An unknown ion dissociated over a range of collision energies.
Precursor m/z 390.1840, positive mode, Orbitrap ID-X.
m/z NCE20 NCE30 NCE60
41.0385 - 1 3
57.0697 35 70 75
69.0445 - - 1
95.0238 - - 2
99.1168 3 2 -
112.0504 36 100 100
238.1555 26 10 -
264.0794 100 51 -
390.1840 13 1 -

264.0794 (C9H12F2N3O4+) is most intense at low collision energy but is overtaken by 112.0504 (C4H6N3O+) at high collision energy.
What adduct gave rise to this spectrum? [M+H]+. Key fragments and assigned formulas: 264.0794 C9H12F2N3O4+, 238.1555 C12H20N3O2+, 112.0504 C4H6N3O+, 57.0697 C4H9+. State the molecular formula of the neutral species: C17H25F2N3O5. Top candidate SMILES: CCCC(CCC)C(=O)Nc1ccn(C2OC(CO)C(O)C2(F)F)c(=O)n1.
